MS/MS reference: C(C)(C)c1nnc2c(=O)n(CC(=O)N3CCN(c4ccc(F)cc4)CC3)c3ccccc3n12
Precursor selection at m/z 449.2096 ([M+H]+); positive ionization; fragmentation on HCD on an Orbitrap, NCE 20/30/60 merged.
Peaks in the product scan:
# +++ [> 30 %]
172.050; 241.108; 269.103; 449.209
# ++ [5–30 %]
144.055
# + [≤ 5 %]
150.071; 181.113; 213.115
